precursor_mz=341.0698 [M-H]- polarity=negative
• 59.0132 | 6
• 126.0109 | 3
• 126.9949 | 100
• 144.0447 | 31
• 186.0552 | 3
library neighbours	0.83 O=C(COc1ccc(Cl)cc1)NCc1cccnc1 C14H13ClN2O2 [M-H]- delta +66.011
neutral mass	342.0771
candidate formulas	C18H15ClN2O3 (-0.1 ppm), C9H8F6N8 (-1.6 ppm), C13H24Cl2N2S2 (+3.7 ppm); 50 CHNOPSFCl formulas within 5 ppm
formula	C18H15ClN2O3
fragments	186.0552 C11H8NO2-, 59.0132 C2H3O2-
rdbe	12
groups	amide; benzene ring; pyridine; furan; aryl chloride
smiles	O=C(COc1ccc(Cl)cc1)NCc1cncc(-c2ccco2)c1
instrument	Orbitrap ID-X
collision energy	NCE 60%
